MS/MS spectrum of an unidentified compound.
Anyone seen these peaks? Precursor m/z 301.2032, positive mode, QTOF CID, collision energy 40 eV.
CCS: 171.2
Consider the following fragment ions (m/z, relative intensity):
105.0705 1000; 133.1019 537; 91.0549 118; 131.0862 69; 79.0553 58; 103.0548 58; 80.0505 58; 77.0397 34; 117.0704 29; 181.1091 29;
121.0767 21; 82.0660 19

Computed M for [M+H]+: 301.2032 - 1.0073 = 300.1959
Mass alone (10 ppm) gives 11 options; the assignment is C17H24N4O, error +3.0 ppm, RDBE 8.
Sub-formulas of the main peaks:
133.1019 C10H13+, loss of C7H12N4O
131.0862 C10H11+, loss of C7H14N4O
105.0705 C8H9+, loss of C9H16N4O
103.0548 C8H7+, loss of C9H18N4O
91.0549 C7H7+, loss of C10H18N4O; benzyl/tropylium
80.0505 C5H6N+, loss of C12H19N3O
79.0553 C6H7+, loss of C11H18N4O
77.0397 C6H5+, loss of C11H20N4O; phenyl
The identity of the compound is CCc1ccccc1CCN1CC(OC)C(c2c[nH]nn2)C1, formula C17H24N4O.
This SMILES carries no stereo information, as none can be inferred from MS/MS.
